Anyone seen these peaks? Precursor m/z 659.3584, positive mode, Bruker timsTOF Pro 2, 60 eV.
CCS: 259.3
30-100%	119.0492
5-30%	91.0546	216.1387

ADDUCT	[2M+H]+
NEUTRAL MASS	329.1739
FORMULA	C18H23N3O3
SMILES	N1(C(=O)c2cccc(C)c2)CCCCCC1c1noc(COC)n1
